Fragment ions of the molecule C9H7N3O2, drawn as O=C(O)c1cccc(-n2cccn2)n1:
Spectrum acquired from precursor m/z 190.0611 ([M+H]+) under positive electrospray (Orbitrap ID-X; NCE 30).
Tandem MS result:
190.061: 9.2 (C9H8N3O2+) / 162.066: 100.0 (C8H8N3O+) / 144.055: 15.1 (C8H6N3+) / 135.055: 8.1 / 117.044: 3.4 / 69.044: 4.1 (C3H5N2+)
